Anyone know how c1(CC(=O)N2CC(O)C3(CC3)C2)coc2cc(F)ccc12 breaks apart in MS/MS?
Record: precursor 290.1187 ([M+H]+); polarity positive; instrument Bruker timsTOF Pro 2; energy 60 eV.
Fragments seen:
Masse 149.0405 Int. 1.000 = C9H6FO+ | Masse 129.0448 Int. 0.045 | Masse 121.0457 Int. 0.111 = C8H6F+ | Masse 101.0392 Int. 0.649 | Masse 96.0818 Int. 0.096 = C6H10N+ | Masse 95.0304 Int. 0.044 | Masse 94.0666 Int. 0.130 | Masse 80.0500 Int. 0.044 | Masse 79.0550 Int. 0.075 | Masse 77.0392 Int. 0.141 | Masse 75.0236 Int. 0.105 | Masse 74.0163 Int. 0.052
CCS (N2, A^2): 166.3
